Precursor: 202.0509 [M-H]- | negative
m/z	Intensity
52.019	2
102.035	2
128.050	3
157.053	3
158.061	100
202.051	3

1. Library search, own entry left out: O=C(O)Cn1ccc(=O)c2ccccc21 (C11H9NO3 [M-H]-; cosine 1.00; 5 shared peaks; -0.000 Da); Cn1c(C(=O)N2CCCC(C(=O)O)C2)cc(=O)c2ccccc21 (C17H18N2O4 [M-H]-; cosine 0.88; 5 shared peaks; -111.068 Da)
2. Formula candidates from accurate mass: C11H9NO3 (-0.3 ppm), C9H11F2NS (+0.7 ppm), C5H10N5O2P (+4.8 ppm), C6H12F3NOS (-4.9 ppm); 5 CHNOPSFCl formulas within 5 ppm
3. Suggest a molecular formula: C11H9NO3
4. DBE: 8
5. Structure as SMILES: Cn1c(C(=O)O)cc(=O)c2ccccc21
6. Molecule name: 1-Methyl-4-oxo-1,4-dihydroquinoline-2-carboxylic acid
7. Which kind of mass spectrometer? Orbitrap ID-X
8. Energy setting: NCE 20%
